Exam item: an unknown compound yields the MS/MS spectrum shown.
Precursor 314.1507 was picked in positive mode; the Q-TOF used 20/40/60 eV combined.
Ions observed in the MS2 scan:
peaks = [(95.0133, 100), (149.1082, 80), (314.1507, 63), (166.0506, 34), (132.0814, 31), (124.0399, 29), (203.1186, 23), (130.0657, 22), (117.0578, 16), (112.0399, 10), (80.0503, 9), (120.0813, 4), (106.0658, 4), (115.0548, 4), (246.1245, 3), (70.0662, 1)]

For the [M+H]+ case the neutral comes to 314.1507 - 1.0073 = 313.1434 Da.
10 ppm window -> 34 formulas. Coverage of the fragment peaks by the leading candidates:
C14H20FN3O4 -1.2 ppm, 97%
C17H19N3O3 +2.5 ppm, 97%
C11H20N7O2P +5.8 ppm, 91%
C10H16FN9O2 +7.4 ppm, 88%
C14H23N3O3S -8.3 ppm, 97%
Coverage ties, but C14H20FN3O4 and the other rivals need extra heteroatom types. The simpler C17H19N3O3 is right (+2.5 ppm; RDBE 10).
Diagnostic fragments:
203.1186 C12H15N2O+, loss of C5H5NO2
166.0506 C8H8NO3+, loss of C9H12N2
149.1082 C9H13N2+, loss of C8H7NO3
132.0814 C9H10N+, loss of C8H10N2O3
130.0657 C9H8N+, loss of C8H12N2O3
124.0399 C6H6NO2+, loss of C11H14N2O
95.0133 C5H3O2+, loss of C12H17N3O
The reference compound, O=C(NCCC(=O)N1CCCC1c1cccnc1)c1ccco1, has the formula C17H19N3O3.
